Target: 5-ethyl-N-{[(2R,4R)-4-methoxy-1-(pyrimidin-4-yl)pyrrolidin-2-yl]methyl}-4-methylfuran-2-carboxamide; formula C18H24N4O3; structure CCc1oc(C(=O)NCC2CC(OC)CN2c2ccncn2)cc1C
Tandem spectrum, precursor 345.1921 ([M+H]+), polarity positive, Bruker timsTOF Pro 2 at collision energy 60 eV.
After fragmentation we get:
77.039; 3,
79.055; 7,
80.037; 3,
81.070; 12,
82.066; 7,
108.056; 11,
120.056; 38,
122.037; 4,
132.056; 5,
133.077; 3,
136.051; 4,
137.061; 100,
146.072; 4,
152.082; 3,
160.088; 17,
192.114; 4
